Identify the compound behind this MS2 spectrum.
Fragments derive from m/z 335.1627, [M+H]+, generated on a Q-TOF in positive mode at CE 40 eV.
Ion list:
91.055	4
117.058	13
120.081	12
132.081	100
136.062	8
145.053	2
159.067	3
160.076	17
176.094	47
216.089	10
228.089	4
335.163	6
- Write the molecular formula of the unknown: C18H18N6O
- What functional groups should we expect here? lactam, aniline nitrogen, benzene ring, imidazole, pyrimidine
- Structure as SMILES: CN1C(=O)C(Nc2ncnc3c2ncn3C2CC2)Cc2ccccc21
